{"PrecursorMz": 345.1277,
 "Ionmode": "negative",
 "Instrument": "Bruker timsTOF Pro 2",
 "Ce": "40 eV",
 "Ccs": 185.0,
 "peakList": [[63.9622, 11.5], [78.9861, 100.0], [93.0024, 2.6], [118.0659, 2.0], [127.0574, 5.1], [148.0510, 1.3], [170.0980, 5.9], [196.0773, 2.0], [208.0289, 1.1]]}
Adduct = [M-H]-
Neutral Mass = 346.1351
Fragments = 170.0980 C12H12N-; 78.9861 CH3O2S-; 63.9622 O2S-
Formula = C18H22N2O3S
Name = 3-methanesulfonyl-N-[1-(naphthalen-2-yl)ethyl]pyrrolidine-1-carboxamide
Smiles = CC(NC(=O)N1CCC(S(C)(=O)=O)C1)c1ccc2ccccc2c1
